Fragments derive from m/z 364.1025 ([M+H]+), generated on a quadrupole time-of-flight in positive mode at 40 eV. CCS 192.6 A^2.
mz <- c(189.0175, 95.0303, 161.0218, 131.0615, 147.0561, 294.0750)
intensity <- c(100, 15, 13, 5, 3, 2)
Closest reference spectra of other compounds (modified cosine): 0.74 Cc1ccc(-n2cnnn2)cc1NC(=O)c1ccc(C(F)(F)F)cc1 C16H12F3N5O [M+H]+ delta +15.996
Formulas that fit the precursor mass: C9H19ClFN5O7 (-1.3 ppm), C16H12F3N5O2 (+2.5 ppm), C11H26NO6PS2 (+3.6 ppm); 109 CHNOPSFCl formulas within 10 ppm
Deduce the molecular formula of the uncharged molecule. C16H12F3N5O2
Fragment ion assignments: 189.0175 C8H4F3O2+; 161.0218 C7H4F3O+
IHD? 12
Putative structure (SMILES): O=C(Nc1cc(-n2cnnn2)ccc1C)c1ccc(OC(F)(F)F)cc1
